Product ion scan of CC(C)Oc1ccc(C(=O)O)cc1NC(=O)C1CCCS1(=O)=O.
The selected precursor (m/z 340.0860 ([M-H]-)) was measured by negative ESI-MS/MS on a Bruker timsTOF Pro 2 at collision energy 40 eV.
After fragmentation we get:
63.9621 / 3
90.9863 / 90
108.0456 / 6
118.0300 / 8
119.0176 / 22
133.0171 / 43
134.0248 / 76
151.0278 / 9
176.0716 / 100
178.0147 / 4
220.0617 / 15
Collision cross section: 177.8
